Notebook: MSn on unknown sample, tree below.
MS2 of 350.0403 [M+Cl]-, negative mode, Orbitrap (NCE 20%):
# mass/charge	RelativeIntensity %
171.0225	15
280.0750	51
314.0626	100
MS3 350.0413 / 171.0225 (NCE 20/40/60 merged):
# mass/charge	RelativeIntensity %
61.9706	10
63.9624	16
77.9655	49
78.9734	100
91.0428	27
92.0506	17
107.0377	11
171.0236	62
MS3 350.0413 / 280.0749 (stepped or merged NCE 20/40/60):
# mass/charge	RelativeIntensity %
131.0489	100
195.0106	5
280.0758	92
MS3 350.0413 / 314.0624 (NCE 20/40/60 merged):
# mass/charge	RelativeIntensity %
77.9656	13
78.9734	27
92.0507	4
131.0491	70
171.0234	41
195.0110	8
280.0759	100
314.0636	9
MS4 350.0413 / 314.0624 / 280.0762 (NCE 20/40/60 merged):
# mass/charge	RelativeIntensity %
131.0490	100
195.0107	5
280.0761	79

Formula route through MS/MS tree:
C12H17ClN3O3S2-, minus ClH gives C12H16N3O3S2-, minus H2S gives C12H14N3O3S-
FORMULA: C12H17N3O3S2
SMILES: NS(=O)(=O)c1ccc(NC(=S)NCC2CCCO2)cc1
